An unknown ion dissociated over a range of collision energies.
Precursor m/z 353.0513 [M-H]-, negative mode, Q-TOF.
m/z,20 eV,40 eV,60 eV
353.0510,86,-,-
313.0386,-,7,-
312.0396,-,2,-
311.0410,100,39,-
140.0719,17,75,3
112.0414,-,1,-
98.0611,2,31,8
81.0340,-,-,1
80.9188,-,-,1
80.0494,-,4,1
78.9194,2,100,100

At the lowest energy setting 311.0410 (C13H16BrN2O2-) is the base peak; at the highest, 78.9194 (Br-) is.
Formula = C15H19BrN2O3
Smiles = CC(=O)N1CCCC(O)(C(=O)NCc2cccc(Br)c2)C1
